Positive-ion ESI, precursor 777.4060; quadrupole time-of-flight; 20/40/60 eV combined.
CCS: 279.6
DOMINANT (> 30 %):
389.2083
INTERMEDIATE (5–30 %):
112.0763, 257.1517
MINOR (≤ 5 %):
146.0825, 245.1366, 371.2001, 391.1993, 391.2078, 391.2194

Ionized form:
[2M+H]+
Determine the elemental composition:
C21H28N2O5
Write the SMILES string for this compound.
O=C(CCc1ccccc1)N1CCC(C(=O)N2CCOC(CC(=O)O)C2)CC1
